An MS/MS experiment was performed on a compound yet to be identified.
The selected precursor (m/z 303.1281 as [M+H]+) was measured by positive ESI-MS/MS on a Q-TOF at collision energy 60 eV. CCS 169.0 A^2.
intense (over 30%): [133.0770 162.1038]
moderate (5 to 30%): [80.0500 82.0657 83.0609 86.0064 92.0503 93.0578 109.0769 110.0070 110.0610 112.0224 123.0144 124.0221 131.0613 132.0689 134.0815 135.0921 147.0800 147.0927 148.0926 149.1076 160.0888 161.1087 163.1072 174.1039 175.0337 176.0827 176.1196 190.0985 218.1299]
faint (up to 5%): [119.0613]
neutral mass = 302.1201
fragments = 218.1299 C12H16N3O+, 174.1039 C10H12N3+, 162.1038 C9H12N3+, 133.0770 C8H9N2+, 110.0070 C5H4NS+
formula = C15H18N4OS
rdbe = 9
groups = aniline nitrogen; morpholine; thiazole; pyrimidine
smiles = c1(C2CN(c3cc(C)nc(C4CC4)n3)CCO2)nccs1
